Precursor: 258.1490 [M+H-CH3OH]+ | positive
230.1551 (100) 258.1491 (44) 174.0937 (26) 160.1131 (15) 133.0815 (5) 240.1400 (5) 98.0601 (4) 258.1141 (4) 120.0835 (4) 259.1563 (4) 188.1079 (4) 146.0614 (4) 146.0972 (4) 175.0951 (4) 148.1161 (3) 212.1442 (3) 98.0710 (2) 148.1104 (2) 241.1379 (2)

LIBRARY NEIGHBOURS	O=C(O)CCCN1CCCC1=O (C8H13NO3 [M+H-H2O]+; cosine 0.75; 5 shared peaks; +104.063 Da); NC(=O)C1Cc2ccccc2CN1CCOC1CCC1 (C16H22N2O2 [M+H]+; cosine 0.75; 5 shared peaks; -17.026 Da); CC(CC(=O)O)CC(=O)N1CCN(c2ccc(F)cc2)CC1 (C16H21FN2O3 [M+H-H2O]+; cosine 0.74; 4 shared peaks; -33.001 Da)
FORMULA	C17H23NO3
FRAGMENTS	230.1551 C15H20NO+, 174.0937 C11H12NO+, 160.1131 C11H14N+
SMILES	COC(=O)CCCCC(=O)N1CCC(C)c2ccccc21
INSTRUMENT	Bruker timsTOF Pro 2
COLLISION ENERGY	20 eV
CCS	157.7
